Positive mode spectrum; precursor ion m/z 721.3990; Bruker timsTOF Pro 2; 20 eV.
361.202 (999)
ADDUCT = [2M+H]+
FORMULA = C22H24N4O
FRAGMENTS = 361.202 C22H25N4O+
